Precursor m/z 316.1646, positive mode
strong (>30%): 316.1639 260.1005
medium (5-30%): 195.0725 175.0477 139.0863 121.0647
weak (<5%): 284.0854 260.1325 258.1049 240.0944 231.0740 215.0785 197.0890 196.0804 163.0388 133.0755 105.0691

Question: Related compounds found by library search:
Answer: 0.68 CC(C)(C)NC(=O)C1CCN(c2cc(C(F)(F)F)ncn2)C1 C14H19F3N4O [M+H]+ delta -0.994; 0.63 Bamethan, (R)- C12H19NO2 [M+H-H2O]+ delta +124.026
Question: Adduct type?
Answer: [M+H]+
Question: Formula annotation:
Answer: C17H21N3O3
Question: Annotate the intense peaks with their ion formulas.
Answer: 139.0863 C7H11N2O+; 133.0755 C8H9N2+; 121.0647 C8H9O+
Question: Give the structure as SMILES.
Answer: CC(C)c1cc(=O)n(CC(=O)NCc2ccc(OC)cc2)cn1
Question: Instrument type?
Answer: Orbitrap ID-X
Question: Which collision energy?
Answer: stepped or merged NCE 20/45/60
